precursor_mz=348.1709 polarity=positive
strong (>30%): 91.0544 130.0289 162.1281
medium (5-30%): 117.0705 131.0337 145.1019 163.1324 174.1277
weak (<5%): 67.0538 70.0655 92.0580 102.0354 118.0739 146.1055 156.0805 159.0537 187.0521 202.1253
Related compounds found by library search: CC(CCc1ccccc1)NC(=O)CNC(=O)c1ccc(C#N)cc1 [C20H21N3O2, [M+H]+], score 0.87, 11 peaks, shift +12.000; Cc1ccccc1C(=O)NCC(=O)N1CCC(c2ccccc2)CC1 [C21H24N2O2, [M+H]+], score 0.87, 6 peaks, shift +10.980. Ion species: [M+H]+. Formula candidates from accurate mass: C21H21N3O2 (+0.7 ppm), C11H19F2N9O2 (+1.9 ppm), C18H22FN3O3 (-2.6 ppm), C9H24F2N7O3P (-2.9 ppm), C10H21N9O5 (-8.5 ppm); 52 CHNOPSFCl formulas within 10 ppm. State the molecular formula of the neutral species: C21H21N3O2. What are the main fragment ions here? 162.1281 C11H16N+; 145.1019 C11H13+; 130.0289 C8H4NO+; 117.0705 C9H9+; 91.0544 C7H7+. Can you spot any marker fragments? 91.0544 = benzyl/tropylium, 70.0655 = pyrrolinium (proline/pyrrolidine immonium). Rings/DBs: 13. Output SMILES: N#Cc1ccc(C(=O)NCC(=O)N2CCCC2Cc2ccccc2)cc1. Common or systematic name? N-[2-(2-benzylpyrrolidin-1-yl)-2-oxoethyl]-4-cyanobenzamide. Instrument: Bruker timsTOF Pro 2. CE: 40 eV. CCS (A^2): 183.3.
